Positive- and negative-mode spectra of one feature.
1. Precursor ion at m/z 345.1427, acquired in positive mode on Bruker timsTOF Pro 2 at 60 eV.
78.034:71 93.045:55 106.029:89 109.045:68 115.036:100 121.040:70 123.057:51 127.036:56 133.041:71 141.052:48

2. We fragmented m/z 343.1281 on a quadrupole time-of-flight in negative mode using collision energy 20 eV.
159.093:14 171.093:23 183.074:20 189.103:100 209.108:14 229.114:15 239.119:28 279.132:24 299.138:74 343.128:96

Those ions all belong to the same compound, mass 344.1354 from 345.1427 as [M+H]+; 344.1354 from 343.1281 as [M-H]-.
Formula: C16H19F3N2O3
Fragments: from the [M+H]+ precursor, 127.036 C7H5F2+, 115.036 C6H5F2+, 106.029 C6H4NO+, 93.045 C5H5N2+, 78.034 C5H4N+
Smiles: O=C(O)c1cccnc1N1CCC(C(F)(F)F)C2(CCOCC2)C1
